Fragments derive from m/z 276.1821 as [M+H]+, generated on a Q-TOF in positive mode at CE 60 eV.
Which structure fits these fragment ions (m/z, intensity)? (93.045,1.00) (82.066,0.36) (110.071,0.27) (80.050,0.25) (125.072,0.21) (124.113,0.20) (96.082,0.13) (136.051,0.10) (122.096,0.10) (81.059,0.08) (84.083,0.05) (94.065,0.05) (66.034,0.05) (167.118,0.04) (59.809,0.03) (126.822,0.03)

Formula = C14H21N5O
Smiles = C=CCN1CCC(NC(=O)Nc2ccnc(C)n2)CC1
Name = 3-(2-methylpyrimidin-4-yl)-1-[1-(prop-2-en-1-yl)piperidin-4-yl]urea
